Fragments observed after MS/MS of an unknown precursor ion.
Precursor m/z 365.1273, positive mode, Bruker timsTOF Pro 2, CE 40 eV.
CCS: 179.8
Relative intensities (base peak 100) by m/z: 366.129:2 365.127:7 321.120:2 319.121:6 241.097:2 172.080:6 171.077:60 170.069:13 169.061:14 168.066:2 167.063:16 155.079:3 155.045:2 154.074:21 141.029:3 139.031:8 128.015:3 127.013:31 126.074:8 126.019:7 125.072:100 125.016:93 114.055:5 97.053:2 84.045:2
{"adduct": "[M+H]+", "formula": "C18H21ClN2O4", "groups": "ester; benzene ring; pyrimidine; aryl chloride", "smiles": "CC(C)C(C(=O)OCc1cc(=O)n(C)c(=O)n1C)c1ccc(Cl)cc1"}
